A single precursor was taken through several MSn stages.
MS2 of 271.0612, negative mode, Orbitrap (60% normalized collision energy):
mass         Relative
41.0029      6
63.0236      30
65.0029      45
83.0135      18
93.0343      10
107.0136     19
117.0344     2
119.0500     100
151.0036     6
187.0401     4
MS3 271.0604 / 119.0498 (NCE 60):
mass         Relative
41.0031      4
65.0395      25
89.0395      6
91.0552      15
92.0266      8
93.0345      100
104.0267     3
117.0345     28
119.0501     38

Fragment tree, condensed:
C15H11O5-, minus C7H4O4 gives C8H7O-
Question: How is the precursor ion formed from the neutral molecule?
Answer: [M-H]-
Question: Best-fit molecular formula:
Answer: C15H12O5
Question: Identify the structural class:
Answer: Phenylpropanoids and polyketides > Flavonoids > Flavans
Question: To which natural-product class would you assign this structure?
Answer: Shikimates and Phenylpropanoids / Flavonoids / Flavanones
Question: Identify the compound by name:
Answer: naringenin
Question: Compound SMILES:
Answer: Oc1cc(O)c2c(c1)OC(c1ccc(O)cc1)CC2=O
